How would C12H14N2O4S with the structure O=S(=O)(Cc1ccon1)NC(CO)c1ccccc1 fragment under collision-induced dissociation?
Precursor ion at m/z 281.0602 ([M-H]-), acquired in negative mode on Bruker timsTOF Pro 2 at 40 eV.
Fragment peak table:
INTENSE: 82.0311 [C4H4NO-], 63.9641 [O2S-], 64.9709 [HO2S-]
MODERATE: 68.0144 [C3H2NO-], 152.0169 [C7H6NOS-], 145.9913 [C4H4NO3S-]
FAINT: 80.0156 [C4H2NO-], 103.0549 [C8H7-], 200.0401 [C8H10NO3S-]
Ion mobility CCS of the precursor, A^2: 159.4
